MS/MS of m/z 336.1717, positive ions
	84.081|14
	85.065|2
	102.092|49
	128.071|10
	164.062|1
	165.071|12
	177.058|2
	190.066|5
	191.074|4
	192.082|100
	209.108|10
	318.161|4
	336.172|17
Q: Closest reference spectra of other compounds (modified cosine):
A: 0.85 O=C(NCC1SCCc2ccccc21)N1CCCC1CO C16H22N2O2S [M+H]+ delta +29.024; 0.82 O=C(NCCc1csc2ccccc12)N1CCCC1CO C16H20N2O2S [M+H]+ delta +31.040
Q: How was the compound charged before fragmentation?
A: [M+H]+
Q: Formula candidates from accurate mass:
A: C13H21N9S (+1.1 ppm), C20H21N3O2 (+3.1 ppm), C17H25ClF3N (+5.0 ppm), C13H26FN5S2 (+9.1 ppm), C14H26ClN3O4 (+9.7 ppm); 35 CHNOPSFCl formulas within 10 ppm
Q: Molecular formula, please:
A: C20H21N3O2
Q: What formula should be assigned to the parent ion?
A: C20H22N3O2+
Q: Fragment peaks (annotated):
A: 192.082 C14H10N+, 102.092 C5H12NO+, 84.081 C5H10N+
Q: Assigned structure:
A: N#Cc1ccccc1-c1ccc(CNC(=O)N2CCCC2CO)cc1
Q: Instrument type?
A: Bruker timsTOF Pro 2
Q: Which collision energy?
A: stepped 20/40/60 eV
Q: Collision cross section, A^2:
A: 172.9
